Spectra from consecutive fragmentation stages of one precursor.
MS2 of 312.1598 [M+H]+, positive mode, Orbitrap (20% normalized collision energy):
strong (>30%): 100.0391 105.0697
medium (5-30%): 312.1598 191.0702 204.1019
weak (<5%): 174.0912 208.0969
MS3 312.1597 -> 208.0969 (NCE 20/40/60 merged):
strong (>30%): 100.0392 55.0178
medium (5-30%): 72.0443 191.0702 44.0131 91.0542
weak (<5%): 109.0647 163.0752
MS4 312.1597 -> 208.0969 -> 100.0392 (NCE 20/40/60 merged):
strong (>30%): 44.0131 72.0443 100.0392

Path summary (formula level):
C19H22NO3+ -(C8H8)-> C11H14NO3+ -(C7H8O)-> C4H6NO2+
1. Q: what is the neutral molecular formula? C19H21NO3
2. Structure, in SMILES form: C(C)(NC(=O)CCC(=O)Oc1ccc(C)cc1)c1ccccc1
